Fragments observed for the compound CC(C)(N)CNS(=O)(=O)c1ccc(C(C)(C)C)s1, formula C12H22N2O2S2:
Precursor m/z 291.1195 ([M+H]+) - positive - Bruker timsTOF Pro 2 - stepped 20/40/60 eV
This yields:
203.020[100%];
127.058[45%];
274.094[43%];
91.055[20%];
291.120[20%];
151.054[18%];
105.070[15%];
77.039[13%];
93.070[8%];
106.078[7%];
111.027[7%];
79.055[7%];
97.011[6%];
181.105[6%];
210.132[5%];
99.027[4%];
103.055[4%];
193.105[4%];
112.034[4%];
139.058[4%]
